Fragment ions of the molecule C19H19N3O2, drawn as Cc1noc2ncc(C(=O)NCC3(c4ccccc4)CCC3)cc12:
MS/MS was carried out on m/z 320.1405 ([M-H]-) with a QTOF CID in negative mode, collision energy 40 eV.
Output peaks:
strong (>30%): 118.018 [C6H2N2O-] 174.031 [C8H4N3O2-] 251.083
medium (5-30%): 91.007 133.041 [C7H5N2O-] 134.012 146.013 [C7H2N2O2-] 156.081 [C11H10N-] 252.102
weak (<5%): 92.014 147.020 [C7H3N2O2-] 276.077 [C16H10N3O2-]
